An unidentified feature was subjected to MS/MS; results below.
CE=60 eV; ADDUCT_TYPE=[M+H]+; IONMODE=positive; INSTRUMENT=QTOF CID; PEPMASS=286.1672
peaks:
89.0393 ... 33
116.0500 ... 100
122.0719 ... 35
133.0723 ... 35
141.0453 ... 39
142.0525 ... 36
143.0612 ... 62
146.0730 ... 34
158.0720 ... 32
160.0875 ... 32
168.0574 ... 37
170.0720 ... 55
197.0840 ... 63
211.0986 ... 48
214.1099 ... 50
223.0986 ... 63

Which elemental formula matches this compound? C15H19N5O. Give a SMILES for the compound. c1nc(N)c(C)cc1-c1cnc(N2CCCC(O)C2)nc1. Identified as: 1-[5-(6-amino-5-methylpyridin-3-yl)pyrimidin-2-yl]piperidin-3-ol.
